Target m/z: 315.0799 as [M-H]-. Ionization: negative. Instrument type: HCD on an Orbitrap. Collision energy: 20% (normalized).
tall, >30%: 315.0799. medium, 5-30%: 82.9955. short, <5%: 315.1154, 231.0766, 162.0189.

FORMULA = C16H16N2O3S
FRAGMENTS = 82.9955 C4H3S-
RDBE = 10
SMILES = O=C(Nc1ccc(C(=O)N2CCOCC2)cc1)c1cccs1
